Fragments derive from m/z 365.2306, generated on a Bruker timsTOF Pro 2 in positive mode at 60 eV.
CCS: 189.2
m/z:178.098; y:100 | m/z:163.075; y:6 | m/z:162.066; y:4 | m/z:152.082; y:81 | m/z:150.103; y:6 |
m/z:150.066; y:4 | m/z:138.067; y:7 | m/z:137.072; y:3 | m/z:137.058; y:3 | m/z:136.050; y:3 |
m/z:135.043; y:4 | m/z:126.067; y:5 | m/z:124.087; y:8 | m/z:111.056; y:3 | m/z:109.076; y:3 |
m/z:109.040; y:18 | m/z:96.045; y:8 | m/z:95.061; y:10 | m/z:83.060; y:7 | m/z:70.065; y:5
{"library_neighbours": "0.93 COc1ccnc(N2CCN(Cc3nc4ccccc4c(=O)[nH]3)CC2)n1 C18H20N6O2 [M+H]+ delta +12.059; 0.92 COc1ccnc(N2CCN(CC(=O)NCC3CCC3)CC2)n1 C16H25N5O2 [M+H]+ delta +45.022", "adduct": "[M+H]+", "neutral_mass": "364.2223", "formula": "C17H28N6O3", "fragments": "178.098 C9H12N3O+; 152.082 C7H10N3O+; 109.040 C5H5N2O+", "smiles": "COc1ccnc(N2CCN(C(C)C(=O)NC(=O)NC(C)(C)C)CC2)n1"}
